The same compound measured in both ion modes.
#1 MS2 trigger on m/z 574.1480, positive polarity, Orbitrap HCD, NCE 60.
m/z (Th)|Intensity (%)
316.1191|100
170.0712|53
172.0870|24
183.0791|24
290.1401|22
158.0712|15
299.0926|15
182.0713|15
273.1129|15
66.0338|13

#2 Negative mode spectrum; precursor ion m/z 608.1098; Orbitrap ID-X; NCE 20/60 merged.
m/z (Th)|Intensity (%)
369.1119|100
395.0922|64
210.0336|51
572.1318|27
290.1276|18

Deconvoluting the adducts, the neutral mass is 573.1407 from 574.1480 as [M+H]+, 573.1404 from 608.1098 as [M+Cl]-.
- What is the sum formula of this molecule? C25H22F3N7O4S
- MS2 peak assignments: from the [M+H]+ precursor, 299.0926 C18H11N4O+; 290.1401 C17H16N5+; 182.0713 C11H8N3+; 172.0870 C10H10N3+; 170.0712 C10H8N3+
- Enter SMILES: CN(c1ccc(NC(=O)Nc2ccc(OC(F)(F)F)cc2)cc1)c1ccnc(Nc2cccc(S(N)(=O)=O)c2)n1
